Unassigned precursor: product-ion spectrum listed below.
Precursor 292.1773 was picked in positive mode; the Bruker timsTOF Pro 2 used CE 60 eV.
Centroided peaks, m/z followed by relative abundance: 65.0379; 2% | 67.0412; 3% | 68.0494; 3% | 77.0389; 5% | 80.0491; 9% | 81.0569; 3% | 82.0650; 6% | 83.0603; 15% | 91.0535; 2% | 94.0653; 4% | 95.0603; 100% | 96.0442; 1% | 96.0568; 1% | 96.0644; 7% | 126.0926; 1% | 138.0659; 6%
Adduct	[M+H]+
Neutral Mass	291.1695
Precursor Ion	C14H22N5O2+
Fragments	95.0603 C5H7N2+; 83.0603 C4H7N2+; 80.0491 C5H6N+
Formula	C14H21N5O2
Rdbe	7
Groups	urea; pyrazole
Smiles	CCc1noc(CC)c1CNC(=O)NCc1cnn(C)c1
